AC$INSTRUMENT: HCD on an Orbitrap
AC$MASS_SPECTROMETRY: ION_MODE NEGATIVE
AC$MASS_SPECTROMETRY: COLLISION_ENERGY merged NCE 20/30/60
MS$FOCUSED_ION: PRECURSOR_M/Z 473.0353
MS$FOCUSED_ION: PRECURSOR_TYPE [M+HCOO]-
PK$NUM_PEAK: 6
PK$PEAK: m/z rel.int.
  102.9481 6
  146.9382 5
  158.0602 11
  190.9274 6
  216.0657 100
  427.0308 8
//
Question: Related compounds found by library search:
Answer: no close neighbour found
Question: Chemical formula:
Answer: C20H17BrN2O4
Question: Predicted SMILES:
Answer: c1c(C)ccc2nc(C(=O)OC)cc(OCC(=O)Nc3ccc(Br)cc3)c12
